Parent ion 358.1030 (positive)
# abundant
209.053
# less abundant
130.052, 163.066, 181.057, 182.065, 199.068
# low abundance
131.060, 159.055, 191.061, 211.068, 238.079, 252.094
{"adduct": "[M+H]+", "formula": "C15H17F2N3O3S", "fragments": "209.053 C10H7F2N2O+; 181.057 C9H7F2N2+; 130.052 C8H6N2+", "groups": "amide, sulfone, benzene ring, imidazole", "smiles": "O=S1(=O)CCCN(C(=O)c2ccc3c(c2)nc(C(F)F)n3C)CC1", "instrument": "Orbitrap ID-X", "collision_energy": "NCE 60%"}
